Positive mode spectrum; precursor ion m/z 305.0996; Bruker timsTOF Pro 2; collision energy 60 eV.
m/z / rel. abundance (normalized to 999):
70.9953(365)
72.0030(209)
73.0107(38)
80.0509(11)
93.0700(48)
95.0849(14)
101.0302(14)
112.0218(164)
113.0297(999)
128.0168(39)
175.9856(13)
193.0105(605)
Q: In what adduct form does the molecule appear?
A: [M+H]+
Q: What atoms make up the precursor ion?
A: C12H21N2O3S2+
Q: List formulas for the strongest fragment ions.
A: 193.0105 C5H9N2O2S2+; 128.0168 C5H6NOS+; 113.0297 C5H7NS+; 112.0218 C5H6NS+; 93.0700 C7H9+
Q: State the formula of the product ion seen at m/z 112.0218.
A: C5H6NS+
Q: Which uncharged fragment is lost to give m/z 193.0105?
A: C7H12O
Q: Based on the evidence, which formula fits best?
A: C12H20N2O3S2
Q: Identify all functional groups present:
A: alcohol, sulfonamide, thiazole
Q: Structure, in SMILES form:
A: Cc1nc(C)c(S(=O)(=O)NC2CCCC2(C)CO)s1
